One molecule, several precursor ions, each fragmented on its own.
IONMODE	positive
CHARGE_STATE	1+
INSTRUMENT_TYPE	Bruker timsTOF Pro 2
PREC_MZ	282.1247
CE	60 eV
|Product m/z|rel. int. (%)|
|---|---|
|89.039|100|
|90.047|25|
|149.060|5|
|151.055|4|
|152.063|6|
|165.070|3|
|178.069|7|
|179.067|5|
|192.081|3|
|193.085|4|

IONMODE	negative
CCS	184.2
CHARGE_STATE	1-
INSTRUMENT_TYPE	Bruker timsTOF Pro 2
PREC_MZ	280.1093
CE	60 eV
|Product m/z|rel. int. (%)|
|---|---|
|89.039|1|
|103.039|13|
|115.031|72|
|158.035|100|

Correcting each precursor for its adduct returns 281.1174 from 282.1247 as [M+H]+, 281.1166 from 280.1093 as [M-H]-.
FORMULA: C16H15N3O2
FRAGMENTS: from the [M-H]- precursor, 158.035 C8H4N3O-; 115.031 C7H3N2-
SMILES: COCc1ccc(C(=O)Nc2cccc3cn[nH]c23)cc1
